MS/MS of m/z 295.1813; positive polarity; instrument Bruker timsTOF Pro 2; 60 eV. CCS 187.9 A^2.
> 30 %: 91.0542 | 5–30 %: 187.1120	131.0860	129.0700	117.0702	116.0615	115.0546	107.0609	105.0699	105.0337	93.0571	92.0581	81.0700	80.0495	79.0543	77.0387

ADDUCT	[M+H]+
PRECURSOR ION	C19H23N2O+
FORMULA	C19H22N2O
RDBE	10
GROUPS	amide, benzene ring, pyridine
NAME	4-cyclohexyl-N-[(pyridin-4-yl)methyl]benzamide
SMILES	c1cc(CNC(=O)c2ccc(C3CCCCC3)cc2)ccn1
